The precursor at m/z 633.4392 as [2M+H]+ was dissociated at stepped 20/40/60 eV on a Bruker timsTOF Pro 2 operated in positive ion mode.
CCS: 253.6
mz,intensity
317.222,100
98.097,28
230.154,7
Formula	C19H28N2O2
Precursor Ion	C38H57N4O4+
Fragments	317.222 C19H29N2O2+, 230.154 C15H20NO+, 98.097 C6H12N+
Groups	amide, tertiary amine, benzene ring, piperidine, morpholine
Smiles	Cc1ccccc1CC(=O)N1CCC(CN2CCOCC2)CC1
Name	2-(2-methylphenyl)-1-{4-[(morpholin-4-yl)methyl]piperidin-1-yl}ethan-1-one
